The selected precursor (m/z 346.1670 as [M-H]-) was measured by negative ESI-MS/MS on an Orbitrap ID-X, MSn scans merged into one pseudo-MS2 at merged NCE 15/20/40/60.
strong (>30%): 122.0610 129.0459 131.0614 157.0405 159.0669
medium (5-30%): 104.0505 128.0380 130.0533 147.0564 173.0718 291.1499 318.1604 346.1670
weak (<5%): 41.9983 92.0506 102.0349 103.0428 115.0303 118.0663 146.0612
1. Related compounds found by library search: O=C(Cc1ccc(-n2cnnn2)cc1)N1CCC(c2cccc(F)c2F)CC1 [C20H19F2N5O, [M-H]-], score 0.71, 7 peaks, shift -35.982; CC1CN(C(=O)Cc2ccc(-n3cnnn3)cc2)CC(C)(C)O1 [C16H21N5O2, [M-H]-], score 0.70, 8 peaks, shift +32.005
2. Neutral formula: C20H21N5O
3. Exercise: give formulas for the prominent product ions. 159.0669 C8H7N4-, 122.0610 C7H8NO-, 104.0505 C7H6N-
4. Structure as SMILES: c1nnnn1-c1ccc(CC(=O)NC2CC(C)(c3ccccc3)C2)cc1
